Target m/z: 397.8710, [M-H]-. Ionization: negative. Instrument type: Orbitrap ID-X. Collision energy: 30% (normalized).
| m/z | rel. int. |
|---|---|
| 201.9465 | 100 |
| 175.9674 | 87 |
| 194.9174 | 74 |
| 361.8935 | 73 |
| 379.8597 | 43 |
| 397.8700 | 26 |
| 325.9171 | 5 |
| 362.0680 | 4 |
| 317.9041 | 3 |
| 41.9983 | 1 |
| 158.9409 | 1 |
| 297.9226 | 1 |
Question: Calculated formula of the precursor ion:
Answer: C13H5Cl5NO3-
Question: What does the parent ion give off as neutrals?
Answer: H2O (water) to 379.8597, ClH (hydrogen chloride) to 361.8935
Question: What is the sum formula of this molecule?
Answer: C13H6Cl5NO3
Question: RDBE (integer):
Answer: 9
Question: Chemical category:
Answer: Anilides
Question: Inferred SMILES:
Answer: O=C(Nc1cc(Cl)cc(Cl)c1O)c1c(O)c(Cl)cc(Cl)c1Cl
Question: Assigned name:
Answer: Oxyclozanide
